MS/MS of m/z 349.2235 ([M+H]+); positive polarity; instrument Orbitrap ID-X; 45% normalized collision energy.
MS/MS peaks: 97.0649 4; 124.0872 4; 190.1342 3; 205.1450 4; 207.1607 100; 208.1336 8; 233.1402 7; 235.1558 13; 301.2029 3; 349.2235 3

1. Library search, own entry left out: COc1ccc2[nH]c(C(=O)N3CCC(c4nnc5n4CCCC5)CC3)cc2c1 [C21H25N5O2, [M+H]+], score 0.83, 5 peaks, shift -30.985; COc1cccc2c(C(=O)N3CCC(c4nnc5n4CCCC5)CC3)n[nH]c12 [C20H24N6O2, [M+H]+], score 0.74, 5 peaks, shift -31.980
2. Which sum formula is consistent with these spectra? C18H28N4O3
3. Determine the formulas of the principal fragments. 235.1558 C12H19N4O+, 233.1402 C12H17N4O+, 208.1336 C12H18NO2+, 207.1607 C11H19N4+, 205.1450 C11H17N4+, 190.1342 C11H16N3+, 124.0872 C6H10N3+, 97.0649 C6H9O+
4. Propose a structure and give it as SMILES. C1CCn2c(nnc2C2CCN(C(=O)C(O)C3CCOCC3)CC2)C1
5. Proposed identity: 2-hydroxy-2-(oxan-4-yl)-1-(4-{5H,6H,7H,8H-[1,2,4]triazolo[4,3-a]pyridin-3-yl}piperidin-1-yl)ethan-1-one
